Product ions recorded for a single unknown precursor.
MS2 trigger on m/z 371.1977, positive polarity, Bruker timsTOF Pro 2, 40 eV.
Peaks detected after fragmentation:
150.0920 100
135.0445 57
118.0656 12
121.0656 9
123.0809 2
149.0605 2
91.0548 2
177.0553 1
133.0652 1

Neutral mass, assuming [M+H]+: 371.1977 - 1.0073 = 370.1904 Da.
Within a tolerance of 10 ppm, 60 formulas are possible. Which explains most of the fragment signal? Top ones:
C18H27FN2O5 +0.1 ppm, 100%
C14H26N8O2S +1.3 ppm, 100%
C21H26N2O4 +3.2 ppm, 100%
Coverage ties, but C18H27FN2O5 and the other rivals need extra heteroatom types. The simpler C21H26N2O4 is right (+3.2 ppm; RDBE 10).
Product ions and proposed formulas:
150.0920 C9H12NO+, loss of C12H15NO3
135.0445 C8H7O2+, loss of C13H20N2O2; methylenedioxybenzyl or methoxybenzoyl
121.0656 C8H9O+, loss of C13H18N2O3
118.0656 C8H8N+, loss of C13H19NO4
Substructure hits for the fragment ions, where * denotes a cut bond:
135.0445 *Cc1ccc2c(c1)OCO2
121.0656 *C(*)c1ccc(OC)cc1
Identity: 3-(1,3-dioxaindan-5-yl)-N-[2-(dimethylamino)-2-(4-methoxyphenyl)ethyl]propanamide, C21H26N2O4, structure C1Oc2ccc(CCC(=O)NCC(c3ccc(OC)cc3)N(C)C)cc2O1.
